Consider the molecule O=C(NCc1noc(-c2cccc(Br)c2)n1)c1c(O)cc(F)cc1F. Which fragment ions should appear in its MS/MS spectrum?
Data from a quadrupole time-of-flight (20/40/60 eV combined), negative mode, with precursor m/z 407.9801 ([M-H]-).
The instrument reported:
78.919  11 Br-; 143.025  3 C8H3N2O-; 222.951  100 C8H4BrN2O-; 407.979  6 C16H9BrF2N3O3-
